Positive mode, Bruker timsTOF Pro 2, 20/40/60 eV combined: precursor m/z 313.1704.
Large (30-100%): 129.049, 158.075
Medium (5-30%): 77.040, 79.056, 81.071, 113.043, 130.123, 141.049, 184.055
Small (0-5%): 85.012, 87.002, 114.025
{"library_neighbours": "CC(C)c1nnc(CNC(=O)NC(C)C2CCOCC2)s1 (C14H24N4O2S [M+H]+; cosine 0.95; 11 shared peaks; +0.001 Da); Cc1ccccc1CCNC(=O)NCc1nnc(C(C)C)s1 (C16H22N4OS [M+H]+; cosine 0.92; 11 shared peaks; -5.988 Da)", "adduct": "[M+H]+", "formula": "C14H24N4O2S", "fragments": "184.055 C7H10N3OS+, 158.075 C6H12N3S+, 141.049 C6H9N2S+, 129.049 C5H9N2S+, 79.056 C6H7+", "groups": "methoxy; urea", "smiles": "COCC1(CNC(=O)NCc2nnc(C(C)C)s2)CCC1"}
